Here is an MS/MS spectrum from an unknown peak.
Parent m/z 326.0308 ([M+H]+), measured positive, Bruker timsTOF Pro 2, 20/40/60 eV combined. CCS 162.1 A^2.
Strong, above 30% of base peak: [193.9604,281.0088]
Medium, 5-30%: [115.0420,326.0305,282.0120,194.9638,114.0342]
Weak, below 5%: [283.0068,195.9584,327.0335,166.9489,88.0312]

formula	C13H13BrFN3O
smiles	N#Cc1ccc(Br)c(CN2CC(F)CC2C(N)=O)c1
name	(2S,4R)-1-[(2-bromo-5-cyanophenyl)methyl]-4-fluoropyrrolidine-2-carboxamide
